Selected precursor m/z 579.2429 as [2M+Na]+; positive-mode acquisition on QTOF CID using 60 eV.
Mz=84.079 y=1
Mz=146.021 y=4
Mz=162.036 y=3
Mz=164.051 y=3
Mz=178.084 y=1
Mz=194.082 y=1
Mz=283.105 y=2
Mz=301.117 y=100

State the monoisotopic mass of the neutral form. 278.1267. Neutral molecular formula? C14H18N2O4. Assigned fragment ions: 301.117 C14H18N2NaO4+, 146.021 C6H5NNaO2+. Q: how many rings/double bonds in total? 7. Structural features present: carboxylic acid; amide; pyridine. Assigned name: 2-(oxan-4-yl)-3-[(pyridin-2-yl)formamido]propanoic acid. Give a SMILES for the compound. O=C(NCC(C(=O)O)C1CCOCC1)c1ccccn1.
